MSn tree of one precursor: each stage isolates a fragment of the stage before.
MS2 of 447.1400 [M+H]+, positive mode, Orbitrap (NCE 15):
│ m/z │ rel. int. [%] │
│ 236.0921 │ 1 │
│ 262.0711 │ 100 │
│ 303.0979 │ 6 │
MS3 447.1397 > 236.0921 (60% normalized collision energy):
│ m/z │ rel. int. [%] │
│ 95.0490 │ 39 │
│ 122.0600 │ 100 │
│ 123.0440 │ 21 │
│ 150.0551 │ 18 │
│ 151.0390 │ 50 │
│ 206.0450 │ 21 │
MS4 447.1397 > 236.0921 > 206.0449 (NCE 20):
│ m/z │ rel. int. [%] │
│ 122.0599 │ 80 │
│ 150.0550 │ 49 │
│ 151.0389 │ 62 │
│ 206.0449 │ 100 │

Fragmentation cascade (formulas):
C21H23N2O9+ -(C9H9NO5)-> C12H14NO4+ -(C2H6)-> C10H8NO4+
Q: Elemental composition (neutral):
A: C21H22N2O9
Q: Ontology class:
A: Phenylpropanoids and polyketides > Coumarins and derivatives
Q: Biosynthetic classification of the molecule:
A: Shikimates and Phenylpropanoids / Coumarins
Q: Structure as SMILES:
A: COc1ccc2cc(N(C)C(=O)C3=NOC4C(O)C=CC(O)C4(O)C3)c(=O)oc2c1OC
Q: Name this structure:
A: trichodermamide C
Q: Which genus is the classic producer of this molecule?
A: Penicillium
